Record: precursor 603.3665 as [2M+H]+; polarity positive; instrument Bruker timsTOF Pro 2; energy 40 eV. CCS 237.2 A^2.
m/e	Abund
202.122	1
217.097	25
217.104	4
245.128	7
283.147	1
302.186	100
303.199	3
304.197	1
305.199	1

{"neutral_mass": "301.1790", "precursor_ion": "C34H47N6O4+", "fragments": "302.186 C17H24N3O2+, 245.128 C14H17N2O2+, 217.097 C12H13N2O2+", "formula": "C17H23N3O2", "smiles": "C1CCCN(C(=O)c2cccc(CNC(=O)N3CCC3)c2)C1", "name": "N-{[3-(piperidine-1-carbonyl)phenyl]methyl}azetidine-1-carboxamide"}
